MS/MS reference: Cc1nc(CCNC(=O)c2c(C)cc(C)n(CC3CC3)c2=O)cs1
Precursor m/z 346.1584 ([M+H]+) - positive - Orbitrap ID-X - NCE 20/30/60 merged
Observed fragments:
large (over 30%) | 150.0549 [C8H8NO2+], 204.1019 [C12H14NO2+], 346.1580 [C18H24N3O2S+]
medium (5 to 30%) | 55.0542 [C4H7+], 94.0650 [C6H8N+], 126.0371 [C6H8NS+], 221.1285 [C12H17N2O2+]
small (up to 5%) | 328.1477 [C18H22N3OS+]
